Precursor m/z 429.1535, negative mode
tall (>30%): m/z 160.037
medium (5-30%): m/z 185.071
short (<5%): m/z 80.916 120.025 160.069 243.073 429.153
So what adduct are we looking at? [M-H]-
What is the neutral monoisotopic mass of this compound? 430.1617
Neutral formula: C22H21F3N4O2
For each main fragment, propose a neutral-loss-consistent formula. 185.071 C11H9N2O-, 160.037 C7H5F3N-
Give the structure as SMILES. Cc1ccc(-c2ccc(=O)n(CCCNC(=O)Nc3cccc(C(F)(F)F)c3)n2)cc1
Which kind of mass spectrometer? Orbitrap ID-X
Which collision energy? stepped or merged NCE 20/30/60
